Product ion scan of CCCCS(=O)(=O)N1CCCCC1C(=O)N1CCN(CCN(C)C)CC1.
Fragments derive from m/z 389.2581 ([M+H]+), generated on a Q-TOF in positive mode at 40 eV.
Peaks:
- 70.0650 Th, 3
- 72.0810 Th, 55
- 84.0810 Th, 35
- 112.1005 Th, 3
- 113.1078 Th, 9
- 140.1441 Th, 2
- 148.0436 Th, 13
- 204.1058 Th, 100
- 206.1027 Th, 7
- 344.2005 Th, 84
- 346.1995 Th, 8
- 389.2591 Th, 2
